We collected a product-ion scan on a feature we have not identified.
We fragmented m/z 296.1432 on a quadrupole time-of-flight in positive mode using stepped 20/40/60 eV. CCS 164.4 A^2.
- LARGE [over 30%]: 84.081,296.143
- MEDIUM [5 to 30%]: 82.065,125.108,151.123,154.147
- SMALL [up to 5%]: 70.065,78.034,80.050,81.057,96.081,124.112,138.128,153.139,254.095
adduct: [M+H]+
neutral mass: 295.1354
precursor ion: C14H22N3O2S+
fragments: 154.147 C9H18N2+; 153.139 C9H17N2+; 151.123 C9H15N2+; 125.108 C7H13N2+; 124.112 C8H14N+; 84.081 C5H10N+; 82.065 C5H8N+; 81.057 C5H7N+
diagnostic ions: 70.065 = pyrrolinium (proline/pyrrolidine immonium)
formula: C14H21N3O2S
rdbe: 6
groups: tertiary amine, sulfonamide, pyridine, piperazine, pyrrolidine
smiles: O=S(=O)(c1cccnc1)N1CC2CCCN2CC1CC
